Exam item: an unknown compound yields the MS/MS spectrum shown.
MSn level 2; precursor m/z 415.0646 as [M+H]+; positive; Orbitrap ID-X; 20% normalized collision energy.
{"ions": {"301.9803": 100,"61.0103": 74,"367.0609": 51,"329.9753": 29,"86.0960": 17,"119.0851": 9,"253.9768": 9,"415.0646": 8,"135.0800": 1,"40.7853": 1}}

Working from [M+H]+: M = 415.0646 - 1.0073 = 414.0573 Da.
Within 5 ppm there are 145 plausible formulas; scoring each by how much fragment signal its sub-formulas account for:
C10H19F4N4O3PS2 +0.2 ppm, 100%
C12H17F2N4O6PS -0.3 ppm, 100%
C18H20Cl2N2O3S +0.4 ppm, 100%
C17H14N6O3S2 +1.1 ppm, 100%
Fragments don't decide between C18H20Cl2N2O3S and C17H14N6O3S2 here. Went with C18H20Cl2N2O3S (+0.4 ppm, RDBE 9).
Peak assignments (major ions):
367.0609 C17H17Cl2N2O3+, loss of methanethiol (CH4S)
329.9753 C13H10Cl2NO3S+, loss of piperidine (C5H11N)
301.9803 C12H10Cl2NO2S+, loss of C6H11NO
86.0960 C5H12N+, loss of C13H9Cl2NO3S
61.0103 C2H5S+, loss of C16H16Cl2N2O3
Substructure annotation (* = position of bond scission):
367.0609 *CCC(C(=O)N1CCCCC1)N1C(=O)c2cc(Cl)c(Cl)cc2C1=O
329.9753 *C(=O)C(CCSC)N1C(=O)c2cc(Cl)c(Cl)cc2C1=O
301.9803 *C(CCSC)N1C(=O)c2cc(Cl)c(Cl)cc2C1=O
86.0960 *N1CCCCC1
Conclusion: 5,6-dichloro-2-[3-(methylsulfanyl)-1-(1-piperidinylcarbonyl)propyl]-1H-isoindole-1,3(2H)-dione, C18H20Cl2N2O3S, C(CSC)C(C(=O)N1CCCCC1)N1C(=O)c2cc(Cl)c(Cl)cc2C1=O.
